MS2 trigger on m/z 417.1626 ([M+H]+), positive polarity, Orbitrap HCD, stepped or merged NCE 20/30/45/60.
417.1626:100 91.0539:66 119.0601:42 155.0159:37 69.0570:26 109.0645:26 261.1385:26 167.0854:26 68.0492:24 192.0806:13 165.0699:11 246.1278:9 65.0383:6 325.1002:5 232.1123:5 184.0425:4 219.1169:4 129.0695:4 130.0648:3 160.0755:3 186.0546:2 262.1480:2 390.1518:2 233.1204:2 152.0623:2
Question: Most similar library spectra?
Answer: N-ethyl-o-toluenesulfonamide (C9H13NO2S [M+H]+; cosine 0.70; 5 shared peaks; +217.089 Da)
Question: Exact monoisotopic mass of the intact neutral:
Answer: 416.1558
Question: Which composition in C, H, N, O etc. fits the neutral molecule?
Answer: C25H24N2O2S
Question: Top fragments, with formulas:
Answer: 155.0159 C7H7O2S+, 91.0539 C7H7+, 69.0570 C4H7N+
Question: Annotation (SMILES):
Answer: Cc1ccc(S(=O)(=O)N2CCC(C(C#N)(c3ccccc3)c3ccccc3)C2)cc1
